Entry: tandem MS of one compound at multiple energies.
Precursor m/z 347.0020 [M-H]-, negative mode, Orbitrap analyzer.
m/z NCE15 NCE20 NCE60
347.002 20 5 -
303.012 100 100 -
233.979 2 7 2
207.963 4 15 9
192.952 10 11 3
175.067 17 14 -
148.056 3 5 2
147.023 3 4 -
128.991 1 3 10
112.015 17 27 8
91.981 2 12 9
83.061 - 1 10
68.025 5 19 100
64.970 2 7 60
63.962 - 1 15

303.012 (C10H9ClFN4O2S-) rules the low-energy spectrum, and 68.025 (C2H2N3-) rules the high-energy one.
1. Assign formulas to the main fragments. 303.012 C10H9ClFN4O2S-; 112.015 C3H2N3O2-; 91.981 CH2NO2S-; 68.025 C2H2N3-; 64.970 HO2S-; 63.962 O2S-
2. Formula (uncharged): C11H10ClFN4O4S
3. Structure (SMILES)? O=C(O)c1cn(CCNS(=O)(=O)c2ccc(F)c(Cl)c2)nn1
